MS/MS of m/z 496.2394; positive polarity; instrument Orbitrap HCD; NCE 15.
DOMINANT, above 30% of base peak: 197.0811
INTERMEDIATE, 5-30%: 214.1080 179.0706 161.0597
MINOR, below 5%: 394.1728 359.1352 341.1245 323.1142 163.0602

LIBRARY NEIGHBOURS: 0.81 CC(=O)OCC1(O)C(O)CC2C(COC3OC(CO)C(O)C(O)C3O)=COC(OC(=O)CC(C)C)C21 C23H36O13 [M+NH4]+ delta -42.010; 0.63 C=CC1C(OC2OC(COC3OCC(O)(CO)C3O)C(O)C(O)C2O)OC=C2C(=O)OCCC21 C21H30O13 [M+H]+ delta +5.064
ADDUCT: [M+NH4]+
CANDIDATE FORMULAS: C21H34O12 (+1.1 ppm), C32H31O2P (-1.2 ppm), C24H40Cl2O3S (-4.1 ppm); 127 CHNOPSFCl formulas within 5 ppm
FORMULA: C21H34O12
GROUPS: ester, alcohol, glycoside
SMILES: C12CC(O)C(O)(CO)C1C(OC(=O)CC(C)C)OC=C2COC1OC(CO)C(O)C(O)C1O
NAME: Kanokoside B
MAIN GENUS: Viburnum
